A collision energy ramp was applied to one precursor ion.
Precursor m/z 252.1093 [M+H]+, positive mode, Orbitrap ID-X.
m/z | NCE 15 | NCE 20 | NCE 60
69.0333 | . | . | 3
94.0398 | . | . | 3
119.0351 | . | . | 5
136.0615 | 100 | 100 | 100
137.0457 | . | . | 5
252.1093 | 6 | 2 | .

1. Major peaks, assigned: 136.0615 C5H6N5+
2. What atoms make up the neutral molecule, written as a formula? C10H13N5O3
3. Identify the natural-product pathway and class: Carbohydrates / Nucleosides / Purine nucleos(t)ides
4. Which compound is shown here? Cordycepin
5. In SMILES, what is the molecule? Nc1ncnc2c1ncn2C1OC(CO)CC1O
6. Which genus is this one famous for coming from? Cordyceps
